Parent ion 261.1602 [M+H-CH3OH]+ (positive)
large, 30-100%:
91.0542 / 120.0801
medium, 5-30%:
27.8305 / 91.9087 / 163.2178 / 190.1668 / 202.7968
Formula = C16H24N2O3
Fragments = 120.0801 C8H10N+, 91.0542 C7H7+
Smiles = COCc1ccccc1CNC(=O)NC1CCOC(C)C1
Instrument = Bruker timsTOF Pro 2
Collision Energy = stepped 20/40/60 eV
